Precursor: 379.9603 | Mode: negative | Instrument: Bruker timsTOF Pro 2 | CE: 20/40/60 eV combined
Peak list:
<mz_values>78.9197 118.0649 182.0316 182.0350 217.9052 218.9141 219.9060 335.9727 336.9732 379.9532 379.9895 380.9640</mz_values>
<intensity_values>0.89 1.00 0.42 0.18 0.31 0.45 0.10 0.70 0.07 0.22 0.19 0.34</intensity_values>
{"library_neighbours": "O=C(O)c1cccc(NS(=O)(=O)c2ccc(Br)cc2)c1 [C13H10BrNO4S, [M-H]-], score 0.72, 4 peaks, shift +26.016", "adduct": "[M-H]-", "formula": "C15H12BrNO4S", "fragments": "335.9727 C14H11BrNO2S-; 218.9141 C6H4BrO2S-; 217.9052 C6H3BrO2S-; 182.0316 C8H8NO2S-; 78.9197 Br-", "diagnostic_ions": "78.9197 = bromide", "smiles": "O=C(O)c1cc(S(=O)(=O)N2CCc3ccccc32)ccc1Br"}
